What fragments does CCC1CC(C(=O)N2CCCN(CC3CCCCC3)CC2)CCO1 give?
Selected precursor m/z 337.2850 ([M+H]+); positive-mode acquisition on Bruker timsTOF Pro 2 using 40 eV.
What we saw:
197.2013 (100, C12H25N2+), 141.0914 (84, C8H13O2+), 198.1490 (65, C11H20NO2+), 95.0857 (26, C7H11+), 140.1436 (26, C9H18N+), 126.1280 (19, C8H16N+), 195.1856 (19, C12H23N2+), 294.2425 (17, C18H32NO2+)
Collision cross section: 187.4
